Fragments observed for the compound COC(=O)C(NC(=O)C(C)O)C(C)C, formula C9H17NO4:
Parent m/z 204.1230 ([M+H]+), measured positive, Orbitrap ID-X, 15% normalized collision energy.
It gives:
mz	relative abundance	assignment
204.1235	5	C9H18NO4+
172.0973	10	C8H14NO3+
144.1020	100	C7H14NO2+
132.1020	7	C6H14NO2+
72.0806	14	C4H10N+
